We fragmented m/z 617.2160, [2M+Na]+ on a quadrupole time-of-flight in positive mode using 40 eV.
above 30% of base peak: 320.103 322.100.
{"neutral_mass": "297.1132", "formula": "C15H20ClNO3", "rdbe": "6"}
